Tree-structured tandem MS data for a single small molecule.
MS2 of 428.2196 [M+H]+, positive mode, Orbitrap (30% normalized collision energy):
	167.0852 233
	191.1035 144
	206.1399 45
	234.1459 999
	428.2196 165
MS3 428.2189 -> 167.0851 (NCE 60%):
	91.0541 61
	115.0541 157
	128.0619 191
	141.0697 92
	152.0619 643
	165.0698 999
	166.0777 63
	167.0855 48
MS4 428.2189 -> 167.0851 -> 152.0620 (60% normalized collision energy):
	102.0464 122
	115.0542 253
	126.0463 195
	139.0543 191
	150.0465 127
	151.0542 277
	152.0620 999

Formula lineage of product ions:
C24H26N7O+ -(C11H15N7O)-> C13H11+ -(CH3)-> C12H8+
formula: C24H25N7O
smiles: CCn1nnc2c(N3CCN(C(=O)Cc4ccc(-c5ccccc5)cc4)CC3)ncnc21
